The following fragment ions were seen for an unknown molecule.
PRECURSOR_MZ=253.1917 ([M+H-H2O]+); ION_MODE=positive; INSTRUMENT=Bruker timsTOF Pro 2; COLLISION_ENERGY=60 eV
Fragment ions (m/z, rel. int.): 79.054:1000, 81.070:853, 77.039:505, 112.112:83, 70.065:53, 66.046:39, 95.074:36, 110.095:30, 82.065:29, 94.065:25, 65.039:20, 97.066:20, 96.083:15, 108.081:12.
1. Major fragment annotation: 112.112 C7H14N+, 81.070 C6H9+, 79.054 C6H7+
2. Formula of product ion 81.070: C6H9+
3. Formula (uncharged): C14H26N2O3
4. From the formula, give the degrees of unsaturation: 3
5. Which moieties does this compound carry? alcohol; urea
6. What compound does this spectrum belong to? 3-[(1-hydroxycyclopentyl)methyl]-3-methyl-1-(oxepan-4-yl)urea
7. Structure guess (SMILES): CN(CC1(O)CCCC1)C(=O)NC1CCCOCC1
